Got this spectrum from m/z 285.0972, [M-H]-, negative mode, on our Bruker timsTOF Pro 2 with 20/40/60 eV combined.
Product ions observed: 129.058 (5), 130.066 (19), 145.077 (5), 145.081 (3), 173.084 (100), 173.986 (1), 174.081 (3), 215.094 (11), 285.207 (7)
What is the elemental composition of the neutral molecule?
C12H13F3N4O
SMILES:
Cc1ccc(Cc2nnn(CC(O)C(F)(F)F)n2)cc1
Any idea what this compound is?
1,1,1-trifluoro-3-{5-[(4-methylphenyl)methyl]-2H-1,2,3,4-tetrazol-2-yl}propan-2-ol
